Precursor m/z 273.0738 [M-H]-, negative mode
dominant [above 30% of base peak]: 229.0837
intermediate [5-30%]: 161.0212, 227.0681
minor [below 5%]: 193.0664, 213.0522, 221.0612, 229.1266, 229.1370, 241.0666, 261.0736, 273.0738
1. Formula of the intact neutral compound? C13H13F3O3
2. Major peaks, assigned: 229.0837 C12H12F3O-, 227.0681 C12H10F3O-
3. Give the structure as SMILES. c1ccc(C2(C(=O)O)CCOCC2)cc1C(F)(F)F
4. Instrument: Orbitrap ID-X
5. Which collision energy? NCE 15
